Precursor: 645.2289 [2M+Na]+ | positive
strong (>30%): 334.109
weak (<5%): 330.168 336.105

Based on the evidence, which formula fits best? C15H21NO4S. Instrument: Bruker timsTOF Pro 2. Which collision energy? stepped 20/40/60 eV. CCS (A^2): 241.4.
